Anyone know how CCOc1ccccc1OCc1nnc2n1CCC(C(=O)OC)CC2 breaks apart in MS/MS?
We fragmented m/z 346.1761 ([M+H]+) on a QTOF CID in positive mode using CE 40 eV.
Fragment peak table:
82.053 [10] 97.064 [3] 122.072 [45] 123.080 [100] 136.087 [13] 148.087 [20] 150.103 [90] 176.083 [4] 194.093 [5] 208.109 [19] 209.116 [30] 214.099 [4] 231.100 [3] 258.124 [5] 300.136 [5] 317.138 [5] 346.177 [3]
Ion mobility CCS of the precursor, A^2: 181.6
